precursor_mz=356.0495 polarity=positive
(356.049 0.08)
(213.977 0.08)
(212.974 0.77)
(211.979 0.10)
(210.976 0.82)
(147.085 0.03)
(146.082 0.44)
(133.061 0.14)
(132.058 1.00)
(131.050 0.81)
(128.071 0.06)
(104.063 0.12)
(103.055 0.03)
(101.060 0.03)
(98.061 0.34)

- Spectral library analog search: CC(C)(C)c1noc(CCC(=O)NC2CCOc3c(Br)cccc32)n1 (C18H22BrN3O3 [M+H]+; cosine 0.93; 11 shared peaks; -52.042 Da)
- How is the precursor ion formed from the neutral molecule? [M+H]+
- MolecularFormula: C15H18BrNO4
- Which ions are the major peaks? 210.976 C9H8BrO+; 146.082 C6H12NO3+; 132.058 C9H8O+; 131.050 C9H7O+; 98.061 C5H8NO+
- SMILES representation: O=C(NC1CCOc2c(Br)cccc21)C1(O)CCOCC1
- Instrument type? Bruker timsTOF Pro 2
- Collision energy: stepped 20/40/60 eV
- CCS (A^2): 174.9
